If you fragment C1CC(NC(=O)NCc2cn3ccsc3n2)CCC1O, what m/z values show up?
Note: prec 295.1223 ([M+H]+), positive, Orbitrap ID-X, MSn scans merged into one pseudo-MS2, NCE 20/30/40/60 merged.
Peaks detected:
m/e & Rel. Int. (%) & assignment \\
56.979 & 3.4 &  \\
57.987 & 3.2 &  \\
58.995 & 25.8 &  \\
110.006 & 3.9 &  \\
111.001 & 45.3 &  \\
137.017 & 100.0 & C6H5N2S+ \\
154.043 & 33.2 & C6H8N3S+ \\
180.023 & 2.9 & C7H6N3OS+ \\
